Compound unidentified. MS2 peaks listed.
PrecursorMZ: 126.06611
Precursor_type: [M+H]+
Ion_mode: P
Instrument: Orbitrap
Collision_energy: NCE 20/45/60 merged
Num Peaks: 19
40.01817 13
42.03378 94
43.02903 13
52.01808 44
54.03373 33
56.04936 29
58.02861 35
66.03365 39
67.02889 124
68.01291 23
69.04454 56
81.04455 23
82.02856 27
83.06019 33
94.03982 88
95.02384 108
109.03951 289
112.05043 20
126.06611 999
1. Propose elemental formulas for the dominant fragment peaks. 109.03951 C5H5N2O+; 95.02384 C4H3N2O+; 67.02889 C3H3N2+
2. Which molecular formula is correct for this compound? C5H7N3O
3. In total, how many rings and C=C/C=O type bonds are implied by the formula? 4
4. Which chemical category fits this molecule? Diazines / Pyrimidines and pyrimidine derivatives
5. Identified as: 2-methoxypyrimidin-4-amine
6. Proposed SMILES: COc1nccc(N)n1
